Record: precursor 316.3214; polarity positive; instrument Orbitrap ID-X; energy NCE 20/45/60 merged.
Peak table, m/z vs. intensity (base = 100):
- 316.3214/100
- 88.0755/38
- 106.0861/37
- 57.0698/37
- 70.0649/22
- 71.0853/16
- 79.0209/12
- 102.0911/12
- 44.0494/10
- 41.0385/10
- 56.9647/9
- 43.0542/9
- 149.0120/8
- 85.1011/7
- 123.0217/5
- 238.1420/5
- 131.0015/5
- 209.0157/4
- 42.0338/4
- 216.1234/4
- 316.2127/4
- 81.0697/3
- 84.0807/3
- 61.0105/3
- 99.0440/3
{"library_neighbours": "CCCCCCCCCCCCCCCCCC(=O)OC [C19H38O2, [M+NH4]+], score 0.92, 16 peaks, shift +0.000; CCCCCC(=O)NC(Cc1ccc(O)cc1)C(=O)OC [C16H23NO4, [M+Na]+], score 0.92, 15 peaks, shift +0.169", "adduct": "[M+NH4]+", "candidate_formulas": "C19H38O2 (+1.3 ppm)", "formula": "C19H38O2", "np_class": "Fatty acids > Fatty Acids and Conjugates", "name": "Nonadecanoic acid", "smiles": "CCCCCCCCCCCCCCCCCCC(=O)O"}
